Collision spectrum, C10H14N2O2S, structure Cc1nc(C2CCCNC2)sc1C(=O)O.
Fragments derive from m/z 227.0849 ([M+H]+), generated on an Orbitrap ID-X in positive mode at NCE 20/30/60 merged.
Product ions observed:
44.0494 [59] = C2H6N+
70.0650 [103] = C4H8N+
112.0211 [56] = C5H6NS+
156.0109 [290] = C6H6NO2S+
157.0187 [277] = C6H7NO2S+
170.0271 [83] = C7H8NO2S+
198.0584 [943] = C9H12NO2S+
227.0850 [999] = C10H15N2O2S+
